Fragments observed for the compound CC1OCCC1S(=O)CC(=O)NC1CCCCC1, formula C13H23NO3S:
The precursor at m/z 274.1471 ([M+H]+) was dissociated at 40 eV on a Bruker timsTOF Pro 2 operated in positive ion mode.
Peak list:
m/z        height     label
--------------------------------
83.085     999        C6H11+
108.012    605        C2H6NO2S+
85.065     355        C5H9O+
67.054     207        C5H7+
190.091    162        C8H16NO2S+
82.077     93         C6H10+
141.115    79         C8H15NO+
126.092    54         C7H12NO+
